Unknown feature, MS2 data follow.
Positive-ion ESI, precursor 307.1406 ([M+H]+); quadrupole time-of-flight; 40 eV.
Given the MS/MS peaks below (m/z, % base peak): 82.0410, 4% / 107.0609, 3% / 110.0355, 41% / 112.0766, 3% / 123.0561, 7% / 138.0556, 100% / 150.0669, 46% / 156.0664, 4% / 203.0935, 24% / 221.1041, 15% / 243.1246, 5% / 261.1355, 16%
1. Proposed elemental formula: C14H18N4O4
2. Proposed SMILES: CC(C)c1cc(C(=O)Nc2cnn(C(C)(C)C(=O)O)c2)no1
